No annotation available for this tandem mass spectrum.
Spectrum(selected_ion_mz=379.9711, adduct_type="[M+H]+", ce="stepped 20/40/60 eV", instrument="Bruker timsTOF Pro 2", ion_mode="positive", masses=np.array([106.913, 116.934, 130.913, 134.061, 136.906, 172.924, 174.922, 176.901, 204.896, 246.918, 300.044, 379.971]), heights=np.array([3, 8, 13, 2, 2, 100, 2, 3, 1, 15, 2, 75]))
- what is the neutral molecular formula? C14H10BrN3O3S
- Functional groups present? amide, methoxy, benzene ring, furan, aryl bromide
- Write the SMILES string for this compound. COc1cccc(-c2nsc(NC(=O)c3ccoc3Br)n2)c1
